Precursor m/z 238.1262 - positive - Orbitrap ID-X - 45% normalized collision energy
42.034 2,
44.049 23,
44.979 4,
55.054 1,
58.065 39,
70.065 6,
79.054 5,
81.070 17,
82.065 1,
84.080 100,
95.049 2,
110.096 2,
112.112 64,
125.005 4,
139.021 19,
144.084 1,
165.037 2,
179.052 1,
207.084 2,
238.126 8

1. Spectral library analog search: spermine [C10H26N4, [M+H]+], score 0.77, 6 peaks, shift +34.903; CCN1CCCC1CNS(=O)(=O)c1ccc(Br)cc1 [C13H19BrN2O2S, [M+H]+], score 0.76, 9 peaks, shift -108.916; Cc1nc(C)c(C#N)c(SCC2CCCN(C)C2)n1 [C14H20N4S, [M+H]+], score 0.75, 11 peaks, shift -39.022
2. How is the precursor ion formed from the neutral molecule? [M+H]+
3. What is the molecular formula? C13H19NOS
4. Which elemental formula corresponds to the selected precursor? C13H20NOS+
5. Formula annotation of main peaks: 139.021 C7H7OS+, 112.112 C7H14N+, 84.080 C5H10N+, 58.065 C3H8N+, 44.049 C2H6N+
6. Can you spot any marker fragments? 70.065 = pyrrolinium (proline/pyrrolidine immonium)
7. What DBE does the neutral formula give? 5
8. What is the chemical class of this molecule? Thioethers / Aryl thioethers
9. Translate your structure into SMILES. CN1CCCC1CCSc1ccc(O)cc1
